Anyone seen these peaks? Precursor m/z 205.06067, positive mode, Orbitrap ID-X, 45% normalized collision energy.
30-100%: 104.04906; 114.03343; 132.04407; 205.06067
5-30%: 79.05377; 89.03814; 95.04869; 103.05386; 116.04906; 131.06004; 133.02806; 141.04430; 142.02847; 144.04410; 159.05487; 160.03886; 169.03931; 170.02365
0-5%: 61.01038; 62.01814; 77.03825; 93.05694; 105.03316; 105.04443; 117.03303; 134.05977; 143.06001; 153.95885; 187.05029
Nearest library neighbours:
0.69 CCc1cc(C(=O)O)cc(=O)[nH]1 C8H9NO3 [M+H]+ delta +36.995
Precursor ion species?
[M+H]+
Which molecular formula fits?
C10H8N2O3
Product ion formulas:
132.04407 C8H6NO+; 114.03343 C8H4N+; 104.04906 C7H6N+
What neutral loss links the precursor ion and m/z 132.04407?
C2H3NO2
Can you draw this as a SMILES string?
O=C(O)C1=NNC(=O)C1c1ccccc1
